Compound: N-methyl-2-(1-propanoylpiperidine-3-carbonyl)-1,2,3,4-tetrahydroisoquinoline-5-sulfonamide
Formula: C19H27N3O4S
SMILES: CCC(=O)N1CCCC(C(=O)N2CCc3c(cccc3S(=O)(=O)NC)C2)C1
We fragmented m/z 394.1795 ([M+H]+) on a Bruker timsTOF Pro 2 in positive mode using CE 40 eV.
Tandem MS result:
- 84.0816 | 53 C5H10N+
- 112.0763 | 100 C6H10NO+
- 140.1074 | 35 C8H14NO+
- 168.1024 | 11 C9H14NO2+
- 227.0855 | 28
- 239.0852 | 4
- 338.1543 | 6 C16H24N3O3S+
Ion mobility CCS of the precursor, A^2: 196.4
